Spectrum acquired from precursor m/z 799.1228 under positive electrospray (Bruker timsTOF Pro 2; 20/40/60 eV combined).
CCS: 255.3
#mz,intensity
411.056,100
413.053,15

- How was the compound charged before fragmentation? [2M+Na]+
- Molecular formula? C17H16N4O3S2
